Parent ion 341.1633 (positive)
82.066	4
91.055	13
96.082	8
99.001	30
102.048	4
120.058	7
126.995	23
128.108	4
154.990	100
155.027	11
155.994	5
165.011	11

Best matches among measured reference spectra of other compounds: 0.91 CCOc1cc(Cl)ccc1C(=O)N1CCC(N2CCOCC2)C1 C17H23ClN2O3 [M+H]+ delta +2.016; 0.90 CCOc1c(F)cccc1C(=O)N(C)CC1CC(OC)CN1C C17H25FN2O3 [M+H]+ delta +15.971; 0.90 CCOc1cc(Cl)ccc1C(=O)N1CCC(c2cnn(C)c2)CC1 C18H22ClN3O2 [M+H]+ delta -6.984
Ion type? [M+H]+
Candidate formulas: C17H25ClN2O3 (+1.9 ppm), C15H27ClF2N2S (+2.6 ppm), C15H30ClO4P (-2.9 ppm), C10H21F5N4O3 (+7.8 ppm); 50 CHNOPSFCl formulas within 10 ppm
Predicted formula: C17H25ClN2O3
Major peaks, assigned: 154.990 C7H4ClO2+; 126.995 C6H4ClO+; 99.001 C5H4Cl+
SMILES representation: CCOc1cc(Cl)ccc1C(=O)N(C)CC1CC(OC)CN1C
Assigned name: 4-chloro-2-ethoxy-N-{[(2S,4S)-4-methoxy-1-methylpyrrolidin-2-yl]methyl}-N-methylbenzamide
Instrument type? Bruker timsTOF Pro 2
CE: 60 eV
Collision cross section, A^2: 179.6
